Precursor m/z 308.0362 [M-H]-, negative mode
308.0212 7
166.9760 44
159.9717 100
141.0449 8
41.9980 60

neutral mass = 309.0436
formula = C14H13Cl2N3O
diagnostic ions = 41.9980 = cyanate
smiles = O=C(NCCc1ccncc1)Nc1ccc(Cl)c(Cl)c1
instrument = Orbitrap ID-X
collision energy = NCE 30
